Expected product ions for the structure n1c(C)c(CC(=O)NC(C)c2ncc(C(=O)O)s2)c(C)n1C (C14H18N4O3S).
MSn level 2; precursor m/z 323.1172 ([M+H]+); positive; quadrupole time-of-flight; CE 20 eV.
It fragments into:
abundant, 30-100%: [123.0923 [C7H11N2+]; 323.1183 [C14H19N4O3S+]]
less abundant, 5-30%: [151.0875 [C8H11N2O+]; 156.0119 [C6H6NO2S+]; 168.1144 [C8H14N3O+]; 173.0387; 279.1278 [C13H19N4OS+]]
low abundance, 0-5%: [112.0225 [C5H6NS+]]
CCS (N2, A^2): 176.2
